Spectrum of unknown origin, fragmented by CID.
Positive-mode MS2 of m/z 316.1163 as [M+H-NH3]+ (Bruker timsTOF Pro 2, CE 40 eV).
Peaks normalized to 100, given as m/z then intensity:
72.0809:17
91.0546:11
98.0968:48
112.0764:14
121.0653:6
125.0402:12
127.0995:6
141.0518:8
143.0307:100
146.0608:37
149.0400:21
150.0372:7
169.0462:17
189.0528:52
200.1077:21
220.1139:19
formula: C15H19F3N2O3
groups: amide; benzene ring; trifluoromethyl
smiles: c1(C(F)(F)F)ccccc1OC(C)C(=O)NCC(C)(C)C(N)=O
